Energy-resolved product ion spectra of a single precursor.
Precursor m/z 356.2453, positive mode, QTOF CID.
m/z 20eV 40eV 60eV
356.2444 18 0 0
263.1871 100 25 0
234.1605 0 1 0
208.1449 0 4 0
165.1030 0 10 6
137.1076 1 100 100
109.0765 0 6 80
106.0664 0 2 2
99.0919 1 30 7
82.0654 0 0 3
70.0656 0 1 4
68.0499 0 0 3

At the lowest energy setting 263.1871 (C14H23N4O+) is the base peak; at the highest, 137.1076 (C8H13N2+) is.
Anyone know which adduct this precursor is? [M+H]+
Can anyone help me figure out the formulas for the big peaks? 263.1871 C14H23N4O+; 137.1076 C8H13N2+; 109.0765 C6H9N2+; 99.0919 C5H11N2+
Molecular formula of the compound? C20H29N5O
Compound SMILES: CCn1nc(C)c(CC(=O)N2CCN(CCc3ccncc3)CC2)c1C
